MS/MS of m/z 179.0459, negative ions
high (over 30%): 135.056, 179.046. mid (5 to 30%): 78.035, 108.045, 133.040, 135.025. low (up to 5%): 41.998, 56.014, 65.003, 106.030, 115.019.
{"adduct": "[M-H]-", "neutral_mass": "180.0535", "formula": "C8H8N2O3", "class": "Organic acids and derivatives > Carboxylic acids and derivatives > Amino acids, peptides, and analogues", "groups": "carboxylic acid, amide, pyridine", "smiles": "c1ccc(C(=O)NCC(=O)O)cn1", "name": "Nicotinuric acid", "instrument": "Orbitrap ID-X, MSn scans merged into one pseudo-MS2", "collision_energy": "stepped or merged NCE 20/30/40/60"}
